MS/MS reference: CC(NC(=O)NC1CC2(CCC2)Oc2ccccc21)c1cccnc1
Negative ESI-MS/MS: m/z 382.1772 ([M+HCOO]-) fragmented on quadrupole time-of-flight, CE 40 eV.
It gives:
strong (>30%): 118.0294 [C7H4NO-] 120.0453 [C7H6NO-] 160.0771 [C10H10NO-] 188.1082 [C12H14NO-]
medium (5-30%): 93.0335 [C6H5O-] 171.0802 [C12H11O-]
CCS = 197.8
